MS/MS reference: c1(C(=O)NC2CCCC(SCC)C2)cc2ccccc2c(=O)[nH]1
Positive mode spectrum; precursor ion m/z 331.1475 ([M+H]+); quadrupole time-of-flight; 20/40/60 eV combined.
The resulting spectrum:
79.0547 50
81.0707 136
89.0393 221
117.0344 60
143.0895 38
144.0455 999
162.0562 94
171.0564 57
172.0405 541
189.0668 301
190.0504 27
269.1293 890
331.1484 368
Collision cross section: 185.4
